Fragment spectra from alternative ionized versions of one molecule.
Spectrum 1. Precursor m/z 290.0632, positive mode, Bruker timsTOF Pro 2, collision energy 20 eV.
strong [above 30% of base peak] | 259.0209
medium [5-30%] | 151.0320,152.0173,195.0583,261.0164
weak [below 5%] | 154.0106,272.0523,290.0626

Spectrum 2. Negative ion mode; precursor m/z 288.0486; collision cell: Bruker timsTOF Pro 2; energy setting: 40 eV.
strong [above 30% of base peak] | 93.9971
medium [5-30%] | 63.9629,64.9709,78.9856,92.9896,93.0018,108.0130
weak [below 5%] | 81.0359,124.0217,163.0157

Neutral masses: 289.0559 from 290.0632 as [M+H]+; 289.0559 from 288.0486 as [M-H]-.
formula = C10H15N3O3S2
fragments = from the [M+H]+ precursor, 259.0209 C9H11N2O3S2+, 195.0583 C9H11N2OS+, 152.0173 C7H6NOS+, 151.0320 C7H7N2S+
smiles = CNS(=O)(=O)CCNC(=O)c1csc(C2CC2)n1
